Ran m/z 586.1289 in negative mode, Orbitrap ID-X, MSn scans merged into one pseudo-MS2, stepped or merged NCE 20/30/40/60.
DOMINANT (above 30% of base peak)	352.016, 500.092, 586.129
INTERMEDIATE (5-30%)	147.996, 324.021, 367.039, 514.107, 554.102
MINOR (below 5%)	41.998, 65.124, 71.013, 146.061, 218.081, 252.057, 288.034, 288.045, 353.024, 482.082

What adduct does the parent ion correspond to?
[M-H]-
Mass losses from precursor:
CH4O (methanol) to 554.102
Give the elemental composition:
C32H27Cl2N3O4
Deduced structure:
COc1ccc2cc(-c3cc(-c4cc(Cl)cc(Cl)c4)nn3C(C)c3ccc(C(=O)NCCC(=O)O)cc3)ccc2c1
